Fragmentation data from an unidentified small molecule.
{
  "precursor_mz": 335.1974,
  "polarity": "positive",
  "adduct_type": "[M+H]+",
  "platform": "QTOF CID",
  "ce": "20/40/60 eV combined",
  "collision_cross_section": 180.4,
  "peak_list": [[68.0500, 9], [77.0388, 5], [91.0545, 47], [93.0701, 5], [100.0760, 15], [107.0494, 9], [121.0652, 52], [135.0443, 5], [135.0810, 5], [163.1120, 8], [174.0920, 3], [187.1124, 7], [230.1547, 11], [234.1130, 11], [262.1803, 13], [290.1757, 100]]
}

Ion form [M+H]+; neutral M computed as 335.1974 - 1.0073 = 334.1901.
We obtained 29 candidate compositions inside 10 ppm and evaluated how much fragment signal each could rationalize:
C11H26N8O2S +0.5 ppm, 87%
C18H26N2O4 +2.6 ppm, 100%
C16H28F2N2OS +3.2 ppm, 87%
C12H27N6O3P +5.7 ppm, 97%
C11H23FN8O3 +7.2 ppm, 64%
Equal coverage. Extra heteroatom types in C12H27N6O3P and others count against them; C18H26N2O4 stands (+2.6 ppm, RDBE 7).
Subformula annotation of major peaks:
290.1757 C17H24NO3+, loss of formamide (or NH3 + CO) (CH3NO)
262.1803 C16H24NO2+, loss of C2H3NO2
230.1547 C15H20NO+, loss of C3H7NO3
100.0760 C5H10NO+, loss of C13H17NO3
91.0545 C7H7+, loss of C11H20N2O4
Structure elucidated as COC1CC(C(N)=O)N(C(=O)COc2ccccc2C(C)(C)C)C1; its formula is C18H26N2O4.
